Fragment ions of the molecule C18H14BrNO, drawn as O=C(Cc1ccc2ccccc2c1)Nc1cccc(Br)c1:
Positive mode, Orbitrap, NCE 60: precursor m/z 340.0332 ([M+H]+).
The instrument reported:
strong (>30%): 93.0569 [C6H7N+] 141.0694 [C11H9+]
medium (5-30%): 133.0645
